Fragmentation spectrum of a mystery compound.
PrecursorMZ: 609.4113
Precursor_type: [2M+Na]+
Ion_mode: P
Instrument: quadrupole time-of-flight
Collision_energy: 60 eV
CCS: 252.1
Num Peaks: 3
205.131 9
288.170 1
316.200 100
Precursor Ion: C32H54N6NaO4+
Formula: C16H27N3O2
Smiles: O=C(NCC1CC1)C1CCCN(C(=O)NCC2CCC2)C1
Name: N1-(cyclobutylmethyl)-N3-(cyclopropylmethyl)piperidine-1,3-dicarboxamide
